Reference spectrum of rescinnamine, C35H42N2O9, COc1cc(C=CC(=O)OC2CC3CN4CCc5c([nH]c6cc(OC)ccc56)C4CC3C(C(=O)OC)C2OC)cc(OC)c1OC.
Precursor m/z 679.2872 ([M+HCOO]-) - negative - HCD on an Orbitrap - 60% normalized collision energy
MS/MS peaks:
237.0757 100 C12H13O5-
147.0084 81
190.0266 54
119.0135 40
163.0397 36 C9H7O3-
134.0369 35 C8H6O2-
149.0242 34 C8H5O3-
175.0031 33
205.0499 32 C11H9O4-
133.0654 30 C9H9O-
249.1024 30 C16H13N2O-
